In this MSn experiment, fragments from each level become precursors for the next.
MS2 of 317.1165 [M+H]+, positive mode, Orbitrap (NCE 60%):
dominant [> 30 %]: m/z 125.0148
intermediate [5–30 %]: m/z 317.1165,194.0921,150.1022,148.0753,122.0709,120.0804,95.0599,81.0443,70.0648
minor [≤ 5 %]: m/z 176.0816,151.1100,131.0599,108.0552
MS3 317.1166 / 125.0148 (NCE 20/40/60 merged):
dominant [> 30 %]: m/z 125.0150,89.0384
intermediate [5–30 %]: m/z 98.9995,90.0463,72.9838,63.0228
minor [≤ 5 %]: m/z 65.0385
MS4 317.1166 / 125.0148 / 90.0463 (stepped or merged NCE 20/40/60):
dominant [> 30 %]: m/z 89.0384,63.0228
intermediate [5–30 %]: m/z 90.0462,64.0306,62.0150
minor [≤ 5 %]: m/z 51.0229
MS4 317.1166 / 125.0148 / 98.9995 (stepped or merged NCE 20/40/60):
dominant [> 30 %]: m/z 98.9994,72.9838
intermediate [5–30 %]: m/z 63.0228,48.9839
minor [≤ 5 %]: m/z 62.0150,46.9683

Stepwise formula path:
C16H18ClN4O+, minus C9H12N4O gives C7H6Cl+, minus Cl gives C7H6+
C16H18ClN4O+, minus C9H12N4O gives C7H6Cl+, minus C2H2 gives C5H4Cl+
Formula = C16H17ClN4O
Smiles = c1(C(=O)NCc2ccccc2Cl)ccc(N2CCCC2)nn1
